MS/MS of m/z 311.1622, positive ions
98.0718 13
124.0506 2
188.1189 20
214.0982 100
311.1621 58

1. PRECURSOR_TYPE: [M+H]+
2. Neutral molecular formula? C16H18N6O
3. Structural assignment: Cc1ccccc1-c1cc(NC(=O)Nc2cnn(C)c2)n(C)n1
4. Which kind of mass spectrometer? Bruker timsTOF Pro 2
5. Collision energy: 20 eV
6. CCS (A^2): 180.2
